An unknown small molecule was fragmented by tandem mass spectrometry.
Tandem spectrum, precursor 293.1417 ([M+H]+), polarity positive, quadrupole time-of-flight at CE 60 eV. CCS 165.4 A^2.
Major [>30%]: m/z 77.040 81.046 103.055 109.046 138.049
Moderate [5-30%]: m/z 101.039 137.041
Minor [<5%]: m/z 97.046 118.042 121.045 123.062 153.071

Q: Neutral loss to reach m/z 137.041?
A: C6H12N4O
Q: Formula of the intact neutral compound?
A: C14H17FN4O2
Q: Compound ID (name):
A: 1-[1-(5-fluoro-2-methoxyphenyl)ethyl]-3-[(1H-pyrazol-3-yl)methyl]urea
Q: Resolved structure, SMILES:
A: C(=O)(NCc1cc[nH]n1)NC(C)c1cc(F)ccc1OC
